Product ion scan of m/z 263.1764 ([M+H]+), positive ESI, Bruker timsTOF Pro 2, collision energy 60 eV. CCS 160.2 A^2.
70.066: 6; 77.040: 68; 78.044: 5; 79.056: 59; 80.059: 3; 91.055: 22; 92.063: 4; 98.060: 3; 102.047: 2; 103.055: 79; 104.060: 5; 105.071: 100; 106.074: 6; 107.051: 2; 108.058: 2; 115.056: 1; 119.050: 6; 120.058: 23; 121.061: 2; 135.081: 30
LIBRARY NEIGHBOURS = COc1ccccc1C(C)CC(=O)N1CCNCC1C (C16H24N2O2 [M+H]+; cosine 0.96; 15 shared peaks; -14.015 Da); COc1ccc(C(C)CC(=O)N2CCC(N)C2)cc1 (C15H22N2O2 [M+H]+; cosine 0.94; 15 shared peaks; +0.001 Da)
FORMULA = C15H22N2O2
FRAGMENTS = 105.071 C8H9+, 103.055 C8H7+, 77.040 C6H5+
DIAGNOSTIC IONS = 91.055 = benzyl/tropylium, 77.040 = phenyl, 70.066 = pyrrolinium (proline/pyrrolidine immonium)
SMILES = c1cccc(OC)c1CCN(C)C(=O)C1CCNC1
